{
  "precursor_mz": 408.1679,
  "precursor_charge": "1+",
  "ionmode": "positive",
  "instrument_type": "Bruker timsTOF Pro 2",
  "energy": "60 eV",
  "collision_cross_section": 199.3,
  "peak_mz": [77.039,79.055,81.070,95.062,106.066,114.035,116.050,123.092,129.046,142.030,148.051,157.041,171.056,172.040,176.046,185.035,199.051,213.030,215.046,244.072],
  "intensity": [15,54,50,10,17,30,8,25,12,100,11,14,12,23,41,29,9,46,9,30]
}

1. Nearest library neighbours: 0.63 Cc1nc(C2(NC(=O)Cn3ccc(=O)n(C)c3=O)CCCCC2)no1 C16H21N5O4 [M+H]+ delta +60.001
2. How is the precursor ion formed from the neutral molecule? [M+H]+
3. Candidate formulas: C10H24ClF2N9O4 (-0.4 ppm), C20H26ClN3O4 (-1.4 ppm), C21H21N5O4 (+3.1 ppm), C13H31ClFN5O2S2 (+3.6 ppm), C17H30ClN3O4S (-9.7 ppm); 128 CHNOPSFCl formulas within 10 ppm
4. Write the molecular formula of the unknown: C21H21N5O4
5. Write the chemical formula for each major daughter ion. 244.072 C12H10N3O3+; 213.030 C11H5N2O3+; 176.046 C8H6N3O2+; 81.070 C6H9+; 79.055 C6H7+
6. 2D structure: Cc1nc(C2(NC(=O)c3cc(-c4ccco4)nc4onc(C)c34)CCCCC2)no1
